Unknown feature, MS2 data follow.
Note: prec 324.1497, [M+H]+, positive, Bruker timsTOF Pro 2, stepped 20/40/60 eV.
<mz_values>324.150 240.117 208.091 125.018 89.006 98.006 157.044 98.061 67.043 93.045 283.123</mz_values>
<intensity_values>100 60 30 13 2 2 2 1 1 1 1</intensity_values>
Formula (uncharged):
C14H21N5O2S
Predicted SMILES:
COC1CC(c2nnc(C)o2)N(c2nc(C(C)(C)C)ns2)C1
